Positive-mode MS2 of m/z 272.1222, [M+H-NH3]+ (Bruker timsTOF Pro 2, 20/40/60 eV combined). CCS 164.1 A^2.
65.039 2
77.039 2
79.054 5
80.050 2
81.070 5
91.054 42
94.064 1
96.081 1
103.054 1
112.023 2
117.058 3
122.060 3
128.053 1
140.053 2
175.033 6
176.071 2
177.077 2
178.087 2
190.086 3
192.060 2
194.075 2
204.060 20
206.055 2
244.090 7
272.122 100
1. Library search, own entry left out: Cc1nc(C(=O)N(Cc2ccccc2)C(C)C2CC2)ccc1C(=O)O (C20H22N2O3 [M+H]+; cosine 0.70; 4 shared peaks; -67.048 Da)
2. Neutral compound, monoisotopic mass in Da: 288.1409
3. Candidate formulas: C16H26Cl2 (+1.1 ppm), C15H20N4S (+2.1 ppm), C14H24O4S (+6.7 ppm), C17H21ClN2 (+7.4 ppm); 19 CHNOPSFCl formulas within 10 ppm
4. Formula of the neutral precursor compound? C15H20N4S
5. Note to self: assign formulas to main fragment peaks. 244.090 C13H14N3S+, 204.060 C10H10N3S+, 91.054 C7H7+
6. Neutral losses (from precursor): C2H4 (ethylene) to 244.090
7. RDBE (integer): 8
8. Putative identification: 1-[1-(5-benzyl-1,3,4-thiadiazol-2-yl)-3-methylpyrrolidin-3-yl]methanamine
9. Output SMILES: C1CN(c2nnc(Cc3ccccc3)s2)CC1(C)CN
